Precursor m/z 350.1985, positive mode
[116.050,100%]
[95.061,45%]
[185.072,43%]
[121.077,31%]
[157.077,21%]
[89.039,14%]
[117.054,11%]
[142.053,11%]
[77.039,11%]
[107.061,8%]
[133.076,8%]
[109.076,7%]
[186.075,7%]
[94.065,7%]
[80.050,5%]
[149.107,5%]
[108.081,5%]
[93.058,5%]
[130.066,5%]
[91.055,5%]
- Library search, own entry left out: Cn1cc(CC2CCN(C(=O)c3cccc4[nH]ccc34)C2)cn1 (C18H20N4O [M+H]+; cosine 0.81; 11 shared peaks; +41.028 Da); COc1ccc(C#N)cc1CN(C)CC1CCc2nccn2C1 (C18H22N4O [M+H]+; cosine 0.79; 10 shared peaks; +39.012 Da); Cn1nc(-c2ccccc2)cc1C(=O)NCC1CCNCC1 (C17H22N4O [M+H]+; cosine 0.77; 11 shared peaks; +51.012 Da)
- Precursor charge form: [M+H]+
- exact_mass_neutral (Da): 349.1903
- Formulas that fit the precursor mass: C9H26ClF2N9O (-1.3 ppm), C20H23N5O (+2.8 ppm), C17H27N5OS (-6.9 ppm), C17H29F2NO2S (+7.2 ppm), C13H28N5O4P (+9.5 ppm); 27 CHNOPSFCl formulas within 10 ppm
- Neutral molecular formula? C20H23N5O
- Assign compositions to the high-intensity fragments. 185.072 C11H9N2O+; 116.050 C8H6N+; 95.061 C5H7N2+
- Neutral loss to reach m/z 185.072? C9H15N3
- Which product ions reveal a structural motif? 77.039 = phenyl
- Predicted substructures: amide, benzene ring, piperidine, pyrazole
- What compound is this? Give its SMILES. c1ccc(-c2cc(C(=O)N3CCC(c4ccnn4C)CC3)n(C)n2)cc1
- Putative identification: 4-(1-methyl-1H-pyrazol-5-yl)-1-(1-methyl-3-phenyl-1H-pyrazole-5-carbonyl)piperidine
- Instrument: Bruker timsTOF Pro 2
- CE: 60 eV
- CCS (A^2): 196.2
